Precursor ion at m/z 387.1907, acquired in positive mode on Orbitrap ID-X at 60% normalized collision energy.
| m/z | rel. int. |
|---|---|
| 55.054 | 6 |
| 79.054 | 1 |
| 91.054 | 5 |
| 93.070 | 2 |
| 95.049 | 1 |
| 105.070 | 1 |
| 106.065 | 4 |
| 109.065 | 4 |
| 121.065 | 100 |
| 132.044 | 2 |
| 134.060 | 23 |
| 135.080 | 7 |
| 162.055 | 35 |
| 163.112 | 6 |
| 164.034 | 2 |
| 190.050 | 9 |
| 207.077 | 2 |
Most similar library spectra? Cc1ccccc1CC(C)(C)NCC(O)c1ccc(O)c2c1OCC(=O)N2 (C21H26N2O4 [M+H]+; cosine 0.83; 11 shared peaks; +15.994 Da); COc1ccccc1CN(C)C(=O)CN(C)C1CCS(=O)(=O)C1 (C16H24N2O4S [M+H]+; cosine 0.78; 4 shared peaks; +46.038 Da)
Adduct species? [M+H]+
Give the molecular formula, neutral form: C21H26N2O5
Any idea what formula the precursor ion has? C21H27N2O5+
Neutral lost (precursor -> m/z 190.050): C11H19NO2
Assign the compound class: Benzoxazinones
SMILES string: COc1ccc(CC(C)(C)NCC(O)c2cc(O)cc3c2OCC(=O)N3)cc1
Title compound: Olodaterol
